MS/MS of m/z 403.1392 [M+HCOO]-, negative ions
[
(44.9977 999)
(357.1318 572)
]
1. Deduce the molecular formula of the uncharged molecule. C20H22O6
2. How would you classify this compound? Lignans, neolignans and related compounds / Furanoid lignans
3. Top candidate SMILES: COc1ccc(C2OCC3C(c4ccc(OC)c(O)c4)OCC23)cc1O
4. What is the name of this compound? Clemaphenol A
5. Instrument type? Orbitrap ID-X
6. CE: 15% (normalized)
